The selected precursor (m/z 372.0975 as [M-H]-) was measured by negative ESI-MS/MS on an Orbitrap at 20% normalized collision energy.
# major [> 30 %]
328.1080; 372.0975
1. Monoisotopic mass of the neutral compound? 373.1063
2. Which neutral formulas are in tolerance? C17H19F3NO3P (-1.8 ppm), C9H12F5N9O2 (+3.7 ppm), C21H15N3O4 (-4.0 ppm), C16H18ClF6N (+4.2 ppm); 61 CHNOPSFCl formulas within 5 ppm
3. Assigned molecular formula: C21H15N3O4
4. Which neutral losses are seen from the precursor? CO2 (carbon dioxide) to 328.1080
5. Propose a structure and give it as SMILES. O=C(O)c1ccc(-n2nc(-c3ccccc3O)nc2-c2ccccc2O)cc1
6. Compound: Deferasirox
